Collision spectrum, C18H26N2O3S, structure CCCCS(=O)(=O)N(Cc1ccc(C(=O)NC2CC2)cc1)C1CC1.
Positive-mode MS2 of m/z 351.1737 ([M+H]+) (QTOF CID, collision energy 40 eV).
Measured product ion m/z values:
≤ 5 %: 115.054 105.034 129.070 89.039 118.041. 5–30 %: 144.081 143.073 127.055 117.070. > 30 %: 116.050 172.076 144.045.
